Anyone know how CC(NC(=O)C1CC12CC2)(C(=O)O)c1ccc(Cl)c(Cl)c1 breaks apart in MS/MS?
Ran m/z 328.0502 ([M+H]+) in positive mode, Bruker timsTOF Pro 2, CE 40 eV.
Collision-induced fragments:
# intense, 30-100%
112.076 [C6H10NO+]	170.977 [C8H5Cl2+]	188.003 [C8H8Cl2N+]
# moderate, 5-30%
67.055 [C5H7+]	95.049 [C6H7O+]	136.008 [C8H5Cl+]	188.988 [C8H7Cl2O+]
# faint, 0-5%
143.086	158.977 [C7H5Cl2+]	216.983 [C9H7Cl2O2+]
Ion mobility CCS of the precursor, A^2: 174.6
